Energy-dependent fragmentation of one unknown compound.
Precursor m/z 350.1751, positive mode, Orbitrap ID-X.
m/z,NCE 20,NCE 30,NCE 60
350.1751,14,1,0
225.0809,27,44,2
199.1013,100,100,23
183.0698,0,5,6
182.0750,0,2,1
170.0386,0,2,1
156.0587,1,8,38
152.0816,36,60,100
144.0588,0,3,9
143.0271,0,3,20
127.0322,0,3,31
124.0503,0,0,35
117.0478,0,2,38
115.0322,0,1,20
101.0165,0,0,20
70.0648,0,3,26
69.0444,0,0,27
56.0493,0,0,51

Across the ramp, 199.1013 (C8H15N4S+) is the base peak at the low end and 152.0816 (C7H10N3O+) at the high end.
Give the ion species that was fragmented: [M+H]+. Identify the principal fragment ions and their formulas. 225.0809 C9H13N4OS+; 199.1013 C8H15N4S+; 156.0587 C6H10N3S+; 152.0816 C7H10N3O+; 127.0322 C5H7N2S+; 124.0503 C5H6N3O+; 115.0322 C4H7N2S+; 101.0165 C3H5N2S+. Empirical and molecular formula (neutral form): C15H23N7OS. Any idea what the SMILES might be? C1CN(c2nc(CC)ns2)CCN1C(=O)Nc1cn(C)nc1CC.
